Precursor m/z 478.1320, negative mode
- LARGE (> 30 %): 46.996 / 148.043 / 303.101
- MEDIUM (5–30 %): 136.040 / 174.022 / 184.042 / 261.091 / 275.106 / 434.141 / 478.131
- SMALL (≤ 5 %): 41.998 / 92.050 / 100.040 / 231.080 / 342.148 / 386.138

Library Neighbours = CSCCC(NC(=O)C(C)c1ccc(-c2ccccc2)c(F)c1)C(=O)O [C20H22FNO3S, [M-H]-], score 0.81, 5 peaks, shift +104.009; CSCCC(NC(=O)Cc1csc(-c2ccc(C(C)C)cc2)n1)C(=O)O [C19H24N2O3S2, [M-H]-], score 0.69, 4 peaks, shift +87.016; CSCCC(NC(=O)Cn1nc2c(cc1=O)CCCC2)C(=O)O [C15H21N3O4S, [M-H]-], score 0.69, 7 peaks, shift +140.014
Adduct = [M-H]-
Candidate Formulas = C10H26Cl2F3N9O5 (+1.4 ppm), C26H25NO6S (-2.0 ppm), C17H32F2NO6PS2 (+3.3 ppm), C13H25Cl2F2N9O4 (+3.8 ppm); 162 CHNOPSFCl formulas within 5 ppm
Formula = C26H25NO6S
Precursor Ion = C26H24NO6S-
Fragments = 303.101 C20H15O3-, 261.091 C18H13O2-, 174.022 C6H8NO3S-, 148.043 C5H10NO2S-, 46.996 CH3S-
Diagnostic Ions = 41.998 = cyanate
Groups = carboxylic acid; amide; thioether; benzene ring; furan
Name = EiM07-29218
Smiles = CSCCC(NC(=O)Cc1c(C)c2cc3c(-c4ccc(C)cc4)coc3cc2oc1=O)C(=O)O
Instrument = Orbitrap ID-X, MSn scans merged into one pseudo-MS2
Collision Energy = merged NCE 20/30/40/60
